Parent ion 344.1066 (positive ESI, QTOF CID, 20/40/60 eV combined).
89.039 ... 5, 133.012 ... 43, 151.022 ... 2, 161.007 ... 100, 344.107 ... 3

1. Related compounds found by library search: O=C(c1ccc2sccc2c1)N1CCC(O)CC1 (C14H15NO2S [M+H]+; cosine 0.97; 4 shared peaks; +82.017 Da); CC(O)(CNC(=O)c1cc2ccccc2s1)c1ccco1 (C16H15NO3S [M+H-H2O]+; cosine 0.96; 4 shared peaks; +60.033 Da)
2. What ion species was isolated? [M+H]+
3. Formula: C17H17N3O3S
4. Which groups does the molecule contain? amide; methoxy; benzene ring; pyrrolidine; thiophene
5. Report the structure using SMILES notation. COC1CC(c2nc(C)no2)N(C(=O)c2ccc3sccc3c2)C1
